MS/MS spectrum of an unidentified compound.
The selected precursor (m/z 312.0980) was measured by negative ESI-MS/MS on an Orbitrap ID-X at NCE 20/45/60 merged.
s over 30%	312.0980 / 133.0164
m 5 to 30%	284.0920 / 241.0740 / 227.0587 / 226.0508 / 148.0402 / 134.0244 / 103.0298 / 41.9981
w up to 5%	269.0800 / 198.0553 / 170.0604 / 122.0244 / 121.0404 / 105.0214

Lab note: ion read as [M-H]-, so M = 312.0980 + 1.0073 = 313.1053 Da.
Mass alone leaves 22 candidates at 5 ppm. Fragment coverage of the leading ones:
C10H16N7O3P +0.2 ppm, 100%
C11H16ClN7O2 -0.4 ppm, 100%
C9H12FN9O3 +1.8 ppm, 95%
C16H15N3O4 -3.1 ppm, 100%
C14H14F3N3O2 +4.7 ppm, 71%
Fragment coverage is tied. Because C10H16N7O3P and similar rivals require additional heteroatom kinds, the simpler C16H15N3O4 is chosen (-3.1 ppm; RDBE 11).
Subformula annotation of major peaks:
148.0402 C8H6NO2-, loss of C8H8N2O2
121.0404 C6H5N2O-, loss of C10H9NO3
103.0298 C6H3N2-, loss of C10H11NO4
41.9981 CNO-, loss of C15H14N2O3; cyanate
Pieces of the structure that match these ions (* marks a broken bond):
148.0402 *N=Cc1ccc(O*)c(OC)c1
121.0404 *NC(=O)c1ccncc1
Structure: COc1cc(C=NNC(=O)c2ccncc2)ccc1OC(C)=O (C16H15N3O4).
